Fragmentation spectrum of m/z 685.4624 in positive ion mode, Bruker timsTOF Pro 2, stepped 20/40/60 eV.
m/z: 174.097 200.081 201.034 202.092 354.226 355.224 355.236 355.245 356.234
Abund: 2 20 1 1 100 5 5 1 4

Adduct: [2M+Na]+
Neutral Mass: 331.2372
Formula: C18H29N5O
Groups: tertiary amine, urea, piperidine, imidazole
Name: 3-({5H,6H,7H,8H-imidazo[1,2-a]pyridin-2-yl}methyl)-1-[1-(2-methylprop-2-en-1-yl)piperidin-4-yl]urea
Smiles: C=C(C)CN1CCC(NC(=O)NCc2cn3c(n2)CCCC3)CC1
